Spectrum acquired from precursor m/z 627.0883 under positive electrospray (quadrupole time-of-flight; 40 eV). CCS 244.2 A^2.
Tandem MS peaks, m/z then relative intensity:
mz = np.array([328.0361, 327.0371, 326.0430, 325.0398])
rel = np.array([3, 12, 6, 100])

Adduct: [2M+Na]+
Formula: C12H15ClN2O3S
